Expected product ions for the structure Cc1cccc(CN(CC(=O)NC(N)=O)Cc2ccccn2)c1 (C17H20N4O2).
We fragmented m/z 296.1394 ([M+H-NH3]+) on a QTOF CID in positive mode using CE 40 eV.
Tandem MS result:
77.039[7] <C6H5+>
79.055[8] <C6H7+>
92.050[3] <C6H6N+>
103.055[6] <C8H7+>
105.070[100] <C8H9+>
158.060[6] <C10H8NO+>
CCS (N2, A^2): 163.9
